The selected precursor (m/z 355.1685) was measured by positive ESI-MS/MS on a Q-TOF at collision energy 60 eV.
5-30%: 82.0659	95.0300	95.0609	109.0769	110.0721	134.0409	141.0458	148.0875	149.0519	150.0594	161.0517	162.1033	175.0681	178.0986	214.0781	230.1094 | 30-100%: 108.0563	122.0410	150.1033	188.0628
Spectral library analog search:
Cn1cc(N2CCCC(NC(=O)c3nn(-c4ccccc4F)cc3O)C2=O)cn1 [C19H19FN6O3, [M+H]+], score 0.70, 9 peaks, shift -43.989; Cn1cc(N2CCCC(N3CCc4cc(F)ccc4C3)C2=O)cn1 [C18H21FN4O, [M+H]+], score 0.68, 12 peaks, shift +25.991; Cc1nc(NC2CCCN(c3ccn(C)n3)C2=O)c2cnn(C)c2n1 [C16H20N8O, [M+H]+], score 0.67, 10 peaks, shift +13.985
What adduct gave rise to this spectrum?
[M+H]+
Monoisotopic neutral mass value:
354.1604
Formula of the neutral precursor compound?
C18H19FN6O
Which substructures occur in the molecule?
lactam, benzene ring, pyrazole, aryl fluoride
Inferred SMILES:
Cn1cc(N2CCCC(Nc3cnn(-c4ccccc4F)c3)C2=O)cn1
